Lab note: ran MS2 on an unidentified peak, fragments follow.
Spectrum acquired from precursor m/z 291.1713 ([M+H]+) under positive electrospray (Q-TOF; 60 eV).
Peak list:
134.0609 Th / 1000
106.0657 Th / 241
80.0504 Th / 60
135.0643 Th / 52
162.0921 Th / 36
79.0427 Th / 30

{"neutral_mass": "290.1630", "precursor_ion": "C16H23N2O3+", "fragments": "134.0609 C8H8NO+; 106.0657 C7H8N+; 80.0504 C5H6N+", "formula": "C16H22N2O3", "rdbe": "7", "groups": "amide, pyridine", "smiles": "O=C(NC1CCCOC1c1ccncc1)C1CCCOC1"}
